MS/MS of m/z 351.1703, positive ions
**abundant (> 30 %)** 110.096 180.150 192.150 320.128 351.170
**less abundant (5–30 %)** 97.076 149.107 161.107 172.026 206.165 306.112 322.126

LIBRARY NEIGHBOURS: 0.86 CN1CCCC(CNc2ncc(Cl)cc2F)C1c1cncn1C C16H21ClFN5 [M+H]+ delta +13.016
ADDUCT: [M+H]+
FORMULA: C16H23ClN6O
PRECURSOR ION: C16H24ClN6O+
FRAGMENTS: 320.128 C15H19ClN5O+, 306.112 C14H17ClN5O+, 192.150 C11H18N3+, 180.150 C10H18N3+, 172.026 C6H7ClN3O+, 161.107 C10H13N2+, 110.096 C7H12N+, 97.076 C5H9N2+
SMILES: COc1ncc(Cl)c(NCC2CCCN(C)C2c2ccnn2C)n1
INSTRUMENT: Bruker timsTOF Pro 2
COLLISION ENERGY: 20 eV
CCS: 179.4
